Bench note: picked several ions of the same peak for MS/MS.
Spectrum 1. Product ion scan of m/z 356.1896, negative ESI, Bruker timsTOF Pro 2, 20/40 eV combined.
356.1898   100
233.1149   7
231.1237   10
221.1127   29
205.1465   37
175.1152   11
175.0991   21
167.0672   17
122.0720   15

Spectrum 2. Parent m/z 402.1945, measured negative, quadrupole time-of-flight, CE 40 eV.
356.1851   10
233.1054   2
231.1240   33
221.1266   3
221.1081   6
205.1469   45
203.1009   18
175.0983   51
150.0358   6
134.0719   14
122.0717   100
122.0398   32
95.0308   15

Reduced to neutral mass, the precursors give 357.1969 from 356.1896 as [M-H]-, 357.1963 from 402.1945 as [M+HCOO]-.
Q: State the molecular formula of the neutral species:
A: C19H24FN5O
Q: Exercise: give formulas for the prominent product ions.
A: from the [M-H]- precursor, 231.1237 C12H15N4O-, 175.0991 C9H11N4-, 122.0720 C6H8N3-
Q: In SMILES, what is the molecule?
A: Cc1cc(N2CCC(NC(=O)NCc3ccc(F)cc3)CC2)nc(C)n1
